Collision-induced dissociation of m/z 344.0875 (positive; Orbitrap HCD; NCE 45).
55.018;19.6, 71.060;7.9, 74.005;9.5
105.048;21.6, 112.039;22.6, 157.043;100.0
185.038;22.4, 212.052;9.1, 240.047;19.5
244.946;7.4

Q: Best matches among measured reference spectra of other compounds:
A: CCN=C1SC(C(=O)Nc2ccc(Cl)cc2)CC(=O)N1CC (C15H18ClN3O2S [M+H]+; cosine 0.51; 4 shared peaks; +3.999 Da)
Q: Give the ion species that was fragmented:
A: [M+H]+
Q: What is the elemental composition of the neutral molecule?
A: C14H15F2N3O3S
Q: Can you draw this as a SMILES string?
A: CN=C1SC(CC(=O)Nc2ccc(OC(F)F)cc2)C(=O)N1C
